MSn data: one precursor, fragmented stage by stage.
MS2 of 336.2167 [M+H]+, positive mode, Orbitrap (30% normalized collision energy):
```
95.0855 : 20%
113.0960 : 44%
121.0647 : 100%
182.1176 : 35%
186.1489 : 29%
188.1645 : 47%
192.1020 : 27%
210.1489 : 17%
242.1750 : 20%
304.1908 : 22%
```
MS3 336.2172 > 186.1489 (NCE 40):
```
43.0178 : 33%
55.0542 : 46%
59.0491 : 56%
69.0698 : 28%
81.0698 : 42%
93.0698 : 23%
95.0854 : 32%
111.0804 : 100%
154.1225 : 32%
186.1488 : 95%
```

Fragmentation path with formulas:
C19H30NO4+ -(C9H10O2)-> C10H20NO2+
formula	C19H29NO4
smiles	COCCN(CC1(C)CCOCC1)C(=O)C(C)Oc1ccccc1
